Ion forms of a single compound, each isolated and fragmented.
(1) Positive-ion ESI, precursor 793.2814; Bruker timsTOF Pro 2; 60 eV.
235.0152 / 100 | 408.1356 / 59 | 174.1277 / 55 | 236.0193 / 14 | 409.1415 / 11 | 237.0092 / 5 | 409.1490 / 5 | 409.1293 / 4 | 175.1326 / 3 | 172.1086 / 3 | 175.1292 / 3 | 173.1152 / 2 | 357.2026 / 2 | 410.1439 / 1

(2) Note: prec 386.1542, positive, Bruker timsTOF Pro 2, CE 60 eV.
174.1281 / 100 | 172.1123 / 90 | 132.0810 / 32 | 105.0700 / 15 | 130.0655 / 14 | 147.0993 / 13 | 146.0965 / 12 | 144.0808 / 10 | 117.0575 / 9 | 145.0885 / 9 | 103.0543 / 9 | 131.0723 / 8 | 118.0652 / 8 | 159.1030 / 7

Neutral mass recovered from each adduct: 385.1461 from 793.2814 as [2M+Na]+, 385.1469 from 386.1542 as [M+H]+.
formula	C20H23N3O3S
fragments	from the [M+H]+ precursor, 174.1281 C12H16N+; 172.1123 C12H14N+; 132.0810 C9H10N+; 130.0655 C9H8N+; 105.0700 C8H9+
smiles	c1ccc2onc(CS(=O)(=O)NC(C)c3cccc(N4CCCC4)c3)c2c1
